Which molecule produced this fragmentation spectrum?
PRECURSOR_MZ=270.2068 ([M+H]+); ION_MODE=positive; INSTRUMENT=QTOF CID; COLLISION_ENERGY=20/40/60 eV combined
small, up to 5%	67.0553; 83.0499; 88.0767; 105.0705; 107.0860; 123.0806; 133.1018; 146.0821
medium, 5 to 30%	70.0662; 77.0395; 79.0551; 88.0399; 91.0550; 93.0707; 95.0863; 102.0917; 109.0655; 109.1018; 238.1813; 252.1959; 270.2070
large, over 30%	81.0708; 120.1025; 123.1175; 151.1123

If [M+H]+ is correct, the neutral compound is 270.2068 - 1.0073 = 269.1995 Da.
Accurate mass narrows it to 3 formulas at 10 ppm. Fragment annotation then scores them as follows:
C15H27NO3 +1.6 ppm, 93%
C8H24FN7O2 +7.3 ppm, 36%
C13H24FN5 -7.6 ppm, 53%
m/z 120.1025 cannot arise from C13H24FN5, but from C15H27NO3 it is readily C5H14NO2+.
Fragment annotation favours C15H27NO3, with a +1.6 ppm error and RDBE of 3.
The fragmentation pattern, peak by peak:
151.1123 C10H15O+, loss of C5H13NO2
123.1175 C9H15+, loss of C6H13NO3
120.1025 C5H14NO2+, loss of C10H14O
109.0655 C7H9O+, loss of C8H19NO2
95.0863 C7H11+, loss of C8H17NO3
81.0708 C6H9+, loss of C9H19NO3
79.0551 C6H7+, loss of C9H21NO3
The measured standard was N-(2-hydroxy-3-methoxypropyl)-N,2,2-trimethyl-3-(2-methylprop-1-en-1-yl)cyclopropane-1-carboxamide (C15H27NO3), SMILES C1(C=C(C)C)C(C(=O)N(C)CC(O)COC)C1(C)C.
